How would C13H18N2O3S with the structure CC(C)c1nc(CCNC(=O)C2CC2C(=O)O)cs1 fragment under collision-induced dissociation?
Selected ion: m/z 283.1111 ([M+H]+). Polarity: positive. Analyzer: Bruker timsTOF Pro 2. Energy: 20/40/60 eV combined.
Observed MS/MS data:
283.1113 ... 100.0
154.0689 ... 79.8
85.0105 ... 28.6
139.0450 ... 19.6
142.0688 ... 15.9
113.0235 ... 13.5
138.0376 ... 13.1
171.0950 ... 9.7
265.1003 ... 6.0
156.0659 ... 5.2
127.0454 ... 3.4
112.0218 ... 2.5
